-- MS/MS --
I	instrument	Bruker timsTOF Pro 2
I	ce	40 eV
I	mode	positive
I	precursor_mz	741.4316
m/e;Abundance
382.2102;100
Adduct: [2M+Na]+
Formula: C20H29N3O3
Precursor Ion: C40H58N6NaO6+
